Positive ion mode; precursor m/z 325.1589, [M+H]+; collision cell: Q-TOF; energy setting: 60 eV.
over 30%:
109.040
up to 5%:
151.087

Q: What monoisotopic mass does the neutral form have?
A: 324.1510
Q: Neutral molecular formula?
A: C14H18F2N6O
Q: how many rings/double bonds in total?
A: 8
Q: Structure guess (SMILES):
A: Cc1cc(C(=O)N2CCn3c(nnc3C(F)F)C2)nn1C(C)C
